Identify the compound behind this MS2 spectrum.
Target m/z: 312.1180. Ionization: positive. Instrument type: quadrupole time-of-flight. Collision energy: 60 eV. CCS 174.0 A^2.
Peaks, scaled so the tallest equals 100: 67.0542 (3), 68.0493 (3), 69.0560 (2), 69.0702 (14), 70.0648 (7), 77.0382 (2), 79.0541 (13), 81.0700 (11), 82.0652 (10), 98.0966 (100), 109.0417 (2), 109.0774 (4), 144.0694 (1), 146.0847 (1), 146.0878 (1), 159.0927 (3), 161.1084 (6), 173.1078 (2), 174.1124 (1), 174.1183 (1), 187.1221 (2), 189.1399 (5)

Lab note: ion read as [M+H]+, so M = 312.1180 - 1.0073 = 311.1107 Da.
formula_candidates=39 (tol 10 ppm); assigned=C14H18FN3O2S; error=+1.1 ppm; rdbe=7
Observed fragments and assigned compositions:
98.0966 C6H12N+, loss of C8H7FN2O2S
82.0652 C5H8N+, loss of C9H11FN2O2S
81.0700 C6H9+, loss of C8H10FN3O2S
79.0541 C6H7+, loss of C8H12FN3O2S
69.0702 C5H9+, loss of C9H10FN3O2S
Candidate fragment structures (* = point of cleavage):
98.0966 *C1CCCNCC1
82.0652 *CCCNCC*
Answer: C14H18FN3O2S, CN(C1CCCNCC1)S(=O)(=O)c1cc(F)cc(C#N)c1
